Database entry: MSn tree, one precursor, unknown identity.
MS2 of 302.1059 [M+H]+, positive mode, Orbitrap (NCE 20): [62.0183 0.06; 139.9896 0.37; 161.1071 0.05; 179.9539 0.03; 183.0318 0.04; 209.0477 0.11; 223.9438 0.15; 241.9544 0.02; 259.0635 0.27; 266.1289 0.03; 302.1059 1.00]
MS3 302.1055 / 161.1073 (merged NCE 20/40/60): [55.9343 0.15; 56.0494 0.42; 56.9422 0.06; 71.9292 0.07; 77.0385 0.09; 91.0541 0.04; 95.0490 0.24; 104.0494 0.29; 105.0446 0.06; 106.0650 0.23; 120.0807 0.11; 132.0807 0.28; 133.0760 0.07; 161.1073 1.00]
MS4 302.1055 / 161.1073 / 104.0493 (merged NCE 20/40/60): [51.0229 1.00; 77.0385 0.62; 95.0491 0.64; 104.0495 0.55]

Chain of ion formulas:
C16H17ClN3O+, minus C6H4ClNO gives C10H13N2+, minus C3H7N gives C7H6N+
{"formula": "C16H16ClN3O", "smiles": "O=C(c1cccnc1Cl)N1CCN(c2ccccc2)CC1", "name": "1-(2-CHLORONICOTINOYL)-4-PHENYLPIPERAZINE"}
